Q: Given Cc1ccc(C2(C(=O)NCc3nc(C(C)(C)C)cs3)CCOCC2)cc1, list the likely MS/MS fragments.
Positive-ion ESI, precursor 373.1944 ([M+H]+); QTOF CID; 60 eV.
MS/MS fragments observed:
"79.0544","5" "C6H7+"
"91.0545","26" "C7H7+"
"105.0703","84" "C8H9+"
"115.0546","19" "C9H7+"
"117.0704","100" "C9H9+"
"119.0860","49" "C9H11+"
"129.0704","9" "C10H9+"
"130.0780","15" "C10H10+"
"131.0858","31" "C10H11+"
"142.0781","21" "C11H10+"
"145.1016","32" "C11H13+"
"157.1018","7" "C12H13+"
CCS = 193.6
